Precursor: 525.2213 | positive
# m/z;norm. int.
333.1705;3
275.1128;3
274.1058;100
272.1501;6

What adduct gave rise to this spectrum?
[2M+Na]+
Neutral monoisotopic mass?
251.1158
Give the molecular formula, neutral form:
C13H17NO4
Give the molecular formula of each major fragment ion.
274.1058 C13H17NNaO4+
Instrument:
Bruker timsTOF Pro 2
CE:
20 eV
Collision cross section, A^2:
210.2
